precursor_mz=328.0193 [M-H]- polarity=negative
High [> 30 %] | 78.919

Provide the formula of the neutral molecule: C13H16BrNO4. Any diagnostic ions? 78.919 = bromide. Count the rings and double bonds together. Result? 6. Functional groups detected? carboxylic acid; amide; furan; aryl bromide. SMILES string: O=C(O)CC1CCCN(C(=O)c2coc(Br)c2)CC1. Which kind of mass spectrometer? Bruker timsTOF Pro 2. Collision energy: 40 eV. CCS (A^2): 169.0.
